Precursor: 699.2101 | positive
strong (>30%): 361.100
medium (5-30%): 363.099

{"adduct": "[2M+Na]+", "formula": "C16H19FN2O3S", "precursor_ion": "C32H38F2N4NaO6S2+", "instrument": "Bruker timsTOF Pro 2", "collision_energy": "20 eV", "ccs": "276.4"}
